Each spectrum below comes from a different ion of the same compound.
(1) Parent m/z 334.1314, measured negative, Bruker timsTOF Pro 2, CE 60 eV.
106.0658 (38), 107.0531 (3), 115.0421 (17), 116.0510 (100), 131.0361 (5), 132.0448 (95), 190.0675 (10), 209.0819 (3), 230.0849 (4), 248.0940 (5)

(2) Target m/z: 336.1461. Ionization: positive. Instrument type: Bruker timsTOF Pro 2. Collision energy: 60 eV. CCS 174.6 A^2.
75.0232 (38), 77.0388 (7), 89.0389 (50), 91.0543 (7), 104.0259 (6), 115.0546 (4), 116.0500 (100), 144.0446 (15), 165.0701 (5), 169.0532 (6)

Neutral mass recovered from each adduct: 335.1387 from 334.1314 as [M-H]-; 335.1388 from 336.1461 as [M+H]+.
Molecular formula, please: C18H17N5O2
Fragment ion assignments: from the [M-H]- precursor, 190.0675 C14H8N-, 132.0448 C8H6NO-, 116.0510 C8H6N-, 115.0421 C8H5N-, 106.0658 C7H8N-
In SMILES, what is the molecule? CNC(=O)c1ccc(NC(=O)c2cccc(-n3ccnn3)c2)c(C)c1
